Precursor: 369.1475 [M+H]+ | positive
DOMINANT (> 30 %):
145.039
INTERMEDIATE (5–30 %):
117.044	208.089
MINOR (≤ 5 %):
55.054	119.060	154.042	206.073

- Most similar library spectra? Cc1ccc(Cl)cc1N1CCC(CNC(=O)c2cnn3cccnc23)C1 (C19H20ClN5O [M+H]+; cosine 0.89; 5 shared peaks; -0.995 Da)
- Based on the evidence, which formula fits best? C20H21ClN4O
- Assign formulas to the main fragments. 208.089 C12H15ClN+; 145.039 C8H5N2O+; 119.060 C7H7N2+; 117.044 C7H5N2+; 55.054 C4H7+
- Top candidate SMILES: Cc1ccc(Cl)cc1N1CCC(CNC(=O)c2c[nH]c3ncccc23)C1
- Instrument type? Orbitrap ID-X
- Energy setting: NCE 60
